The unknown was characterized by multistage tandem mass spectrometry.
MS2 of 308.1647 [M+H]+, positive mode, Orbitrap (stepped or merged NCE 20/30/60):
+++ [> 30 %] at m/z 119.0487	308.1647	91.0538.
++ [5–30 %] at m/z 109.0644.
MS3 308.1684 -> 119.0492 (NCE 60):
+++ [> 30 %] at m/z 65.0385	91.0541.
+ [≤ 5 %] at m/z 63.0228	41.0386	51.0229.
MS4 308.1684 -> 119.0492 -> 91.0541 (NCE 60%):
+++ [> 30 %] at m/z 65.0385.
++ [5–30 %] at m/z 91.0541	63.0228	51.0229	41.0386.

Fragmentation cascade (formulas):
C20H22NO2+ -(C12H15NO)-> C8H7O+ -(CO)-> C7H7+
1. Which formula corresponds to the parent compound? C20H21NO2
2. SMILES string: CC1=CC(C)(C)Nc2ccc(OC(=O)c3cccc(C)c3)cc21
3. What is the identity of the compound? 2,2,4-trimethyl-1,2-dihydro-6-quinolinyl 3-methylbenzoate
